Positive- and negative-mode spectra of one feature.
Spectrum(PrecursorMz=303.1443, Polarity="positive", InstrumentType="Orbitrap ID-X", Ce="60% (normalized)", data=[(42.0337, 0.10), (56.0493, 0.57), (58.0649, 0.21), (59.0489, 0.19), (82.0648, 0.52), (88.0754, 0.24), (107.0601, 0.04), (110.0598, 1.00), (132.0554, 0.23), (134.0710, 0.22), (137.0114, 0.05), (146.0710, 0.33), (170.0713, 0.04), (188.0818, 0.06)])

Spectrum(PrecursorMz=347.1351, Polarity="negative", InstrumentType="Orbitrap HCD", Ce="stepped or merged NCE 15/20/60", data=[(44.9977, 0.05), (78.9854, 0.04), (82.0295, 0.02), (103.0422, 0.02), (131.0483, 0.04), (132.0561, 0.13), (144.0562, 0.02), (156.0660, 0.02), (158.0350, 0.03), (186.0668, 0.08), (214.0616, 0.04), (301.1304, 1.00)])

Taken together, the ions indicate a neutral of 302.1370 from 303.1443 as [M+H]+, 302.1369 from 347.1351 as [M+HCOO]-.
- Which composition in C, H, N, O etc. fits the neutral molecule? C15H18N4O3
- Fragmentation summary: from the [M+HCOO]- precursor, 301.1304 C15H17N4O3-, 214.0616 C11H8N3O2-, 186.0668 C10H8N3O-, 132.0561 C7H6N3-, 131.0483 C7H5N3-
- Structure, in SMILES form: COCCN1CC(C(=O)Nc2ccc3[nH]ncc3c2)CC1=O
